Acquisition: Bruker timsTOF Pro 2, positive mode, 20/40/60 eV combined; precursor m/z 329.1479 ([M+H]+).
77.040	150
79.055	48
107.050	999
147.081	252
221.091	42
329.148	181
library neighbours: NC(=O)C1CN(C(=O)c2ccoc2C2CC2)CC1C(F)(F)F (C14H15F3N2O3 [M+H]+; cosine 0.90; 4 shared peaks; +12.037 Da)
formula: C16H19F3N2O2
groups: lactam, phenol, tertiary amine, benzene ring, trifluoromethyl
smiles: O=C1C(N(Cc2cccc(O)c2)C2CC2)CCN1CC(F)(F)F
